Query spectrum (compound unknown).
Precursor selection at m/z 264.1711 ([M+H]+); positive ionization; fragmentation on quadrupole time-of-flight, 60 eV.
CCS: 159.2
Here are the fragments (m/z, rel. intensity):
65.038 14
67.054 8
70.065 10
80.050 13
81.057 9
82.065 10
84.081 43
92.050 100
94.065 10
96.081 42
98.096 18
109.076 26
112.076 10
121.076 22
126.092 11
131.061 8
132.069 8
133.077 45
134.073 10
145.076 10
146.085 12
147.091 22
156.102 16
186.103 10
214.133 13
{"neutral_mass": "263.1634", "precursor_ion": "C14H22N3O2+", "fragments": "147.091 C9H11N2+, 133.077 C8H9N2+, 121.076 C7H9N2+, 109.076 C6H9N2+, 98.096 C6H12N+, 96.081 C6H10N+, 92.050 C6H6N+, 84.081 C5H10N+", "formula": "C14H21N3O2", "smiles": "COCC(=O)N1CCCC1CNc1cccc(C)n1"}
